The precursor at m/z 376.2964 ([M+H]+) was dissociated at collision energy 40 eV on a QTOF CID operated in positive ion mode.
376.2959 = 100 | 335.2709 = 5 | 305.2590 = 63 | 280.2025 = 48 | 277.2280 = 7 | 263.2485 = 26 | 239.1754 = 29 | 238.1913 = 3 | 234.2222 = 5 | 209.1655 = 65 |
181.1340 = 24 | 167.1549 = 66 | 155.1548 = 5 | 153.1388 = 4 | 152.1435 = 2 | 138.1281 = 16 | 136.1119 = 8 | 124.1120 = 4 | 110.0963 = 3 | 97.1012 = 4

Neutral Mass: 375.2886
Candidate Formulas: C22H37N3O2 (+1.5 ppm), C21H42ClNO2 (-3.4 ppm), C15H34FN9O (+5.6 ppm), C27H37N (-9.3 ppm); 12 CHNOPSFCl formulas within 10 ppm
Formula: C22H37N3O2
Fragments: 305.2590 C19H33N2O+, 280.2025 C15H26N3O2+, 239.1754 C13H23N2O2+, 209.1655 C12H21N2O+, 167.1549 C10H19N2+
Groups: amide; tertiary amine; piperidine; pyrrolidine
Smiles: C1CN(CC2CC(C)(C)C2)CCC12CC(C)N(C(=O)C1CN(C(C)=O)C1)C2
